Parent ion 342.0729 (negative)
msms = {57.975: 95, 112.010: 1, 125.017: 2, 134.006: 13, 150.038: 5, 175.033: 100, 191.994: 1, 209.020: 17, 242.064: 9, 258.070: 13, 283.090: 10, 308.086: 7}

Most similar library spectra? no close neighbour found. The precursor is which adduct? [M-H]-. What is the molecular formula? C17H17N3OS2. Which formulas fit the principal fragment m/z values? 283.090 C16H15N2OS-, 258.070 C13H12N3OS-, 209.020 C9H9N2S2-, 175.033 C9H7N2S-, 150.038 C8H8NS-, 57.975 CNS-. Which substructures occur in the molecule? amide; benzene ring; thiophene. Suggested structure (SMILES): CC1=C(C(=O)Nc2ccccc2C)C(c2cccs2)NC(=S)N1. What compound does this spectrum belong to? 6-methyl-N-(2-methylphenyl)-4-(2-thienyl)-2-thioxo-1,2,3,4-tetrahydro-5-pyrimidinecarboxamide. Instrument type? Orbitrap ID-X. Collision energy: NCE 30.
